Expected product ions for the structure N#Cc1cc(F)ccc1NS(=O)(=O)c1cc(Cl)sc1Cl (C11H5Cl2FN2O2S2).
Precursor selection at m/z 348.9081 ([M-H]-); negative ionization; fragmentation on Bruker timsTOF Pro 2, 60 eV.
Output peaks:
| m/z | rel. int. |
|---|---|
| 79.971 | 7 |
| 93.975 | 22 |
| 114.941 | 100 |
| 122.003 | 12 |
| 128.944 | 40 |
| 133.021 | 27 |
| 169.021 | 11 |
| 213.999 | 6 |
